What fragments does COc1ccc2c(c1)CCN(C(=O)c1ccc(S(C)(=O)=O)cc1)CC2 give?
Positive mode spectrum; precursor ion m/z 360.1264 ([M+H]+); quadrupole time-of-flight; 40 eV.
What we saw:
93.034 54 C6H5O+
120.021 25
121.029 627
176.108 29 C11H14NO+
183.012 999 C8H7O3S+
CCS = 187.4
